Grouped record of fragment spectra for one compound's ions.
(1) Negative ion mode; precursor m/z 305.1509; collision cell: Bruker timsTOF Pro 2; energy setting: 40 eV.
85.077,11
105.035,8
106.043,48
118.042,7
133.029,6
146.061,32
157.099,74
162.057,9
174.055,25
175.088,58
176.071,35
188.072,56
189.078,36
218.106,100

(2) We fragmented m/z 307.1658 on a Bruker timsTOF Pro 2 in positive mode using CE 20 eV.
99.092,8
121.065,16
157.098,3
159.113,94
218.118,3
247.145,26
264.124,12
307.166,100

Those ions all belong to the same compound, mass 306.1582 from 305.1509 as [M-H]-; 306.1585 from 307.1658 as [M+H]+.
FORMULA	C16H22N2O4
FRAGMENTS	from the [M-H]- precursor, 218.106 C12H14N2O2-; 188.072 C11H10NO2-; 175.088 C10H11N2O-; 157.099 C7H13N2O2-; 106.043 C7H6O-
SMILES	COc1ccc(CC(=O)N2CCN(CCC(=O)O)CC2)cc1
NAME	3-{4-[2-(4-methoxyphenyl)acetyl]piperazin-1-yl}propanoic acid
